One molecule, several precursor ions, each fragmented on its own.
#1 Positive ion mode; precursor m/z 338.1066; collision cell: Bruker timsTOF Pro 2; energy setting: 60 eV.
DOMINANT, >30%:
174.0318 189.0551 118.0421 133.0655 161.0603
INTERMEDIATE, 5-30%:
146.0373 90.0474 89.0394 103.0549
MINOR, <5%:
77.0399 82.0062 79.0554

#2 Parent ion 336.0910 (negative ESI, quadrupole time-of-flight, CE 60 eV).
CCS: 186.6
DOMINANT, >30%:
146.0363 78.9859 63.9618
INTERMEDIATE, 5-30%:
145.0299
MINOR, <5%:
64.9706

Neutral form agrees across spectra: 337.0993 from 338.1066 as [M+H]+; 337.0983 from 336.0910 as [M-H]-.
{"formula": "C16H19NO5S", "fragments": "from the [M-H]- precursor, 146.0363 C9H6O2-; 145.0299 C9H5O2-; 78.9859 CH3O2S-; 64.9706 HO2S-; 63.9618 O2S-", "name": "5-methoxy-2-methyl-N-(3-methyl-1,1-dioxo-1lambda6-thiolan-3-yl)-1-benzofuran-3-carboxamide", "smiles": "O=S1(=O)CCC(C)(NC(=O)c2c(C)oc3ccc(OC)cc23)C1"}
